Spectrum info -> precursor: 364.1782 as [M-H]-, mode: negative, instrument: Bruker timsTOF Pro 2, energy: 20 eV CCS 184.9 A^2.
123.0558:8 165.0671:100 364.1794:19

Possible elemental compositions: C20H23N5O2 (+0.8 ppm), C15H26F3N5S (-1.7 ppm), C9H26ClF2N9O2 (-3.1 ppm); 41 CHNOPSFCl formulas within 10 ppm. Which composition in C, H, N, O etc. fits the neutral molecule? C20H23N5O2. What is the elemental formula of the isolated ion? C20H22N5O2-. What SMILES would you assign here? CC(=O)NCc1cc(OC2CCN(Cc3cccc4cn[nH]c34)C2)ccn1.
